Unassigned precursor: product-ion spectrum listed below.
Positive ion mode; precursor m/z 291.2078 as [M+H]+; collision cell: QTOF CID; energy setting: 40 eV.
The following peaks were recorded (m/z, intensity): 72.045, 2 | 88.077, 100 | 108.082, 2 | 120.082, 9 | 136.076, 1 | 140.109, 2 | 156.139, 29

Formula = C17H26N2O2
Smiles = COCCN(CC(=O)Nc1ccccc1C)C1CCCC1
Name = 2-[cyclopentyl(2-methoxyethyl)amino]-N-(2-methylphenyl)acetamide
